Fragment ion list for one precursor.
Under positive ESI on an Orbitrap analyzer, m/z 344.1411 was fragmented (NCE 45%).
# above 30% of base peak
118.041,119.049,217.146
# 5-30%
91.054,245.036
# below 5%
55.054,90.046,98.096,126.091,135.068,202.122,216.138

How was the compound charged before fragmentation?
[M+H]+
Molecular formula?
C20H22ClNO2
Can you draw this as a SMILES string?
CC1CCCCN1C(=O)c1cccc(COc2ccccc2Cl)c1
Identity:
2-chlorophenyl 3-[(2-methyl-1-piperidinyl)carbonyl]benzyl ether
